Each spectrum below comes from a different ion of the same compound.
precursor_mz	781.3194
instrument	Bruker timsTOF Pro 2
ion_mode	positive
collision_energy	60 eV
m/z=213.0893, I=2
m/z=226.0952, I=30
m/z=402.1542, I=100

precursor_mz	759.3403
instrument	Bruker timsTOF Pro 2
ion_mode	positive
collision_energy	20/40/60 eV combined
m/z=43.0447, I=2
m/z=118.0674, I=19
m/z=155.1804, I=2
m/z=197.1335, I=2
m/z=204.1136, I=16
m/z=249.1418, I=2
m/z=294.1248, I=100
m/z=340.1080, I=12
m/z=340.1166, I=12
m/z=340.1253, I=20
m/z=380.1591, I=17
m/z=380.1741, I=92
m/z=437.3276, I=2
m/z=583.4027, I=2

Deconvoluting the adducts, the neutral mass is 379.1651 from 781.3194 as [2M+Na]+; 379.1665 from 759.3403 as [2M+H]+.
Formula: C20H21N5O3
Fragments: from the [2M+H]+ precursor, 294.1248 C17H16N3O2+, 204.1136 C11H14N3O+
Smiles: COc1ccccc1-c1nnc(CNc2ccccc2CN2CCNC2=O)o1
